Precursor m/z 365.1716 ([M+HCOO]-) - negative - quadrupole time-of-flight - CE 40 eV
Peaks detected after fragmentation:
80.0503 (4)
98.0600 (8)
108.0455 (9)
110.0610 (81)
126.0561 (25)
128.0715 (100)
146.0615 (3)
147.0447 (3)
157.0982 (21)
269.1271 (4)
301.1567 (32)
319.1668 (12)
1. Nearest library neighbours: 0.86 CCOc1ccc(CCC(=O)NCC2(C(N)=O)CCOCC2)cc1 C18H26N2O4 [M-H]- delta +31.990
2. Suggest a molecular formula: C17H24N2O4
3. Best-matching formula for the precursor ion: C18H25N2O6-
4. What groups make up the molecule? amide; methoxy; benzene ring
5. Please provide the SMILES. COc1ccccc1CCC(=O)NCC1(C(N)=O)CCOCC1
6. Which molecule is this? 4-{[3-(2-methoxyphenyl)propanamido]methyl}oxane-4-carboxamide
